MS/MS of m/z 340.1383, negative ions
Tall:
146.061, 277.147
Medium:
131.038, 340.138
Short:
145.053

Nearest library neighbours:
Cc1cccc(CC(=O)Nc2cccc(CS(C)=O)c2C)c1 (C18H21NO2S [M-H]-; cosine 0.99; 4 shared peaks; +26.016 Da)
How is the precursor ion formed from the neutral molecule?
[M-H]-
Neutral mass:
341.1449
Formula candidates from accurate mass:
C13H23N7S2 (-0.2 ppm), C17H24FNO3S (-1.5 ppm), C20H23NO2S (+1.8 ppm); 49 CHNOPSFCl formulas within 10 ppm
Which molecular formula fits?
C20H23NO2S
Lost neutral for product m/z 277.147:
CH3OS
List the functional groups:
amide; benzene ring
Structure, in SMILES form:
Cc1c(CS(C)=O)cccc1NC(=O)C1CCCc2ccccc21
Instrument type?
Bruker timsTOF Pro 2
Collision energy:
20/40/60 eV combined
CCS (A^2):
187.7
